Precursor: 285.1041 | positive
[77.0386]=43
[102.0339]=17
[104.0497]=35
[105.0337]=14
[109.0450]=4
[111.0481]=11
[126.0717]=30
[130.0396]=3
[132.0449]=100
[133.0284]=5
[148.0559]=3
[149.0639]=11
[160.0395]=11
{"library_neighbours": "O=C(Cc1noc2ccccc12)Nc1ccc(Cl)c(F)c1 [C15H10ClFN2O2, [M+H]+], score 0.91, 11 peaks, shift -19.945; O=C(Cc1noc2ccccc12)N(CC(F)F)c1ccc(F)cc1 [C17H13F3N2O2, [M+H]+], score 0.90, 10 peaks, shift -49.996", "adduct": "[M+H]+", "candidate_formulas": "C17H17O2P (+0.7 ppm), C16H13FN2O2 (+2.5 ppm), C13H17ClF4 (+4.7 ppm), C11H13F5N2O (+7.1 ppm), C11H19F2O4P (-7.3 ppm); 30 CHNOPSFCl formulas within 10 ppm", "formula": "C16H13FN2O2", "fragments": "160.0395 C9H6NO2+; 149.0639 C9H8FN+; 132.0449 C8H6NO+; 126.0717 C7H9FN+; 111.0481 C6H6FN+; 104.0497 C7H6N+; 102.0339 C7H4N+; 77.0386 C6H5+", "name": "2-(1,2-benzoxazol-3-yl)-N-(3-fluoro-4-methylphenyl)acetamide", "smiles": "Cc1ccc(NC(=O)Cc2noc3ccccc23)cc1F", "instrument": "Bruker timsTOF Pro 2", "collision_energy": "40 eV", "ccs": "165.6"}
